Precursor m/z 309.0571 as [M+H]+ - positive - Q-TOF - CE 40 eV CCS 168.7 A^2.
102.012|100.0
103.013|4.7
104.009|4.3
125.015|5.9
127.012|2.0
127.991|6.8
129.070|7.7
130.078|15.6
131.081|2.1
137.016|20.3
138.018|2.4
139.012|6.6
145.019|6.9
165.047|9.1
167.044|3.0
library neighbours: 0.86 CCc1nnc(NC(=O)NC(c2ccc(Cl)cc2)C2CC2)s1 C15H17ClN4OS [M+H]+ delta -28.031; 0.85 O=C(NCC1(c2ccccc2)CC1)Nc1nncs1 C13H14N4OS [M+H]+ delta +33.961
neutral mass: 308.0499
candidate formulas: C13H13ClN4OS (-0.1 ppm), C10H20Cl2FO3P (-4.2 ppm), C15H14Cl2N2O (+4.9 ppm); 81 CHNOPSFCl formulas within 10 ppm
formula: C13H13ClN4OS
diagnostic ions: 125.015 = chlorobenzyl
groups: urea, benzene ring, aryl chloride
smiles: O=C(Nc1cnns1)NC1(c2ccc(Cl)cc2)CCC1
